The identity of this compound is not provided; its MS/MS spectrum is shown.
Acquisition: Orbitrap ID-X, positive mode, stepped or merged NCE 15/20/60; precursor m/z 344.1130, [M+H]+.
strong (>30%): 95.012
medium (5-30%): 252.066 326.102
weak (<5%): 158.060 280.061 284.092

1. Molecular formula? C18H17NO6
2. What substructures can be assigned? ester; lactam; ketone; alcohol; benzene ring; furan
3. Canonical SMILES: CCOC(=O)CN1C(=O)C(O)(CC(=O)c2ccco2)c2ccccc21
4. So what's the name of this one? ethyl {3-[2-(furan-2-yl)-2-oxoethyl]-3-hydroxy-2-oxo-2,3-dihydro-1H-indol-1-yl}acetate
